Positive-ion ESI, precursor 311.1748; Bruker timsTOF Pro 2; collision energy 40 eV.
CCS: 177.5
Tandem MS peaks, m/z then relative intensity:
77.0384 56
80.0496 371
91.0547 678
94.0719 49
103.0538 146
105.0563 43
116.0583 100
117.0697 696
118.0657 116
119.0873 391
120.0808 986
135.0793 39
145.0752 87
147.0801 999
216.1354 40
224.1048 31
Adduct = [M+H]+
Formula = C19H22N2O2
Smiles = O=C(COc1ccc2c(c1)CCC2)N1CCCC1c1ccc[nH]1
